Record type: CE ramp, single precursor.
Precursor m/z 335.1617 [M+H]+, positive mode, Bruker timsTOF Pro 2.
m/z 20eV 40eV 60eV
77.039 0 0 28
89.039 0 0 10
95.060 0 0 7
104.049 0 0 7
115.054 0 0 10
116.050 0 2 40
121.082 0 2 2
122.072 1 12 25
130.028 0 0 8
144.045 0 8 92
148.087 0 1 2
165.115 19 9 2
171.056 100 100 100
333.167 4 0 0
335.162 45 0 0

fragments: 171.056 C10H7N2O+, 165.115 C8H13N4+, 122.072 C6H8N3+, 77.039 C6H5+
formula: C18H18N6O
smiles: c1ccccc1-c1n[nH]cc1C(=O)N1CCN(c2cnccn2)CC1
name: 2-[4-(3-phenyl-1H-pyrazole-4-carbonyl)piperazin-1-yl]pyrazine
